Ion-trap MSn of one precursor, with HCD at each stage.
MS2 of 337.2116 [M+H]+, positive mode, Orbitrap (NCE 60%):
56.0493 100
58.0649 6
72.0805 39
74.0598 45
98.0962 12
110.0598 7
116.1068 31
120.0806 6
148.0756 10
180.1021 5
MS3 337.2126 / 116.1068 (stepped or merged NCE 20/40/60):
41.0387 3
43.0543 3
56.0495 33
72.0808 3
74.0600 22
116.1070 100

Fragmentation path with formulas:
C18H29N2O4+, minus C12H15NO3 gives C6H14NO+
Formula	C18H28N2O4
Name	acebutolol
Smiles	CCCC(=O)Nc1ccc(OCC(O)CNC(C)C)c(C(C)=O)c1
